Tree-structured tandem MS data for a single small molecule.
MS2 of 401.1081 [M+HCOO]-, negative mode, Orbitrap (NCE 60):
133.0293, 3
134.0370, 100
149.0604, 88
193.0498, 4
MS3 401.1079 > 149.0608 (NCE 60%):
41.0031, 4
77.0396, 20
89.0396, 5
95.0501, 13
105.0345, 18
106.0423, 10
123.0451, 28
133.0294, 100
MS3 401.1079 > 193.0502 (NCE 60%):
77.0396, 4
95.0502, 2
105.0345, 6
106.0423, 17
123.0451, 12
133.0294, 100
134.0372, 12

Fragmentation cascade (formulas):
C17H21O11- -(C8H12O9)-> C9H9O2-
C17H21O11- -(C7H12O7)-> C10H9O4-
1. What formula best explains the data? C16H20O9
2. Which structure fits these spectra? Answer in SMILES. COc1ccc(C=CC(=O)O)c(OC2OC(CO)C(O)C(O)C2O)c1
3. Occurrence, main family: Asteraceae
